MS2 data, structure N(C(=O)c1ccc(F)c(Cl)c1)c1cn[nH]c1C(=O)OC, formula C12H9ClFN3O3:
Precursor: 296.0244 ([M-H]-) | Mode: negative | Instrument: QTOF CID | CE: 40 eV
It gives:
strong (>30%): 263.9989 207.9975 181.9813 172.0206
medium (5-30%): 153.9868 79.0064 144.0249 152.9913 180.9862
weak (<5%): 187.9900 124.0197 236.9877
Collision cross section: 259.7
